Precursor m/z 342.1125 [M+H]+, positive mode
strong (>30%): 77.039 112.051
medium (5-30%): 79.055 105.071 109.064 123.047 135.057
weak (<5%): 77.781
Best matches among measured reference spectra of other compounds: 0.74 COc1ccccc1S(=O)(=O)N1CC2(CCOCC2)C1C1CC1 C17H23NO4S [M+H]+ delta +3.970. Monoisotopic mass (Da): 341.1045. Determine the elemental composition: C14H19N3O5S. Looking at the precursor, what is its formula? C14H20N3O5S+. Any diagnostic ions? 77.039 = phenyl. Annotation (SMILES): Cc1cc(S(=O)(=O)NCCc2nc(=O)o[nH]2)ccc1OC(C)C. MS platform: Bruker timsTOF Pro 2. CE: 60 eV. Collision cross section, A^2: 200.2.
